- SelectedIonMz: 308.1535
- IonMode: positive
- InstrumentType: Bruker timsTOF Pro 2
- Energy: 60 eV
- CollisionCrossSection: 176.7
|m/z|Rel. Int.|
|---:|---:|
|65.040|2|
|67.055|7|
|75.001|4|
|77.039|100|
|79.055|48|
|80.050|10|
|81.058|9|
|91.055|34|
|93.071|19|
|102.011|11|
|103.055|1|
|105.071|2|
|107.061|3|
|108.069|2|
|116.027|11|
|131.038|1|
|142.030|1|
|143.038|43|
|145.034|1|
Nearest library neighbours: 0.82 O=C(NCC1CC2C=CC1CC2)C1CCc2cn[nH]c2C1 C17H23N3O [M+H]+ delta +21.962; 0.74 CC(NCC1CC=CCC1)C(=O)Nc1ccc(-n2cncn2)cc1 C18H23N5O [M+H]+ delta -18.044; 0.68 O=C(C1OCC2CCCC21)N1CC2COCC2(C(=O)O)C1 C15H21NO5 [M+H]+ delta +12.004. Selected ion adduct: [M+H]+. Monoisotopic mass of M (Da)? 307.1451. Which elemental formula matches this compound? C16H22ClN3O. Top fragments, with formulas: 143.038 C6H8ClN2+; 79.055 C6H7+; 77.039 C6H5+. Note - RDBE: 7. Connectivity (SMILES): Cc1nn(CC(=O)N2CC3(CCC3)C2C2CC2)c(C)c1Cl. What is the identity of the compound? 2-(4-chloro-3,5-dimethyl-1H-pyrazol-1-yl)-1-{1-cyclopropyl-2-azaspiro[3.3]heptan-2-yl}ethan-1-one.
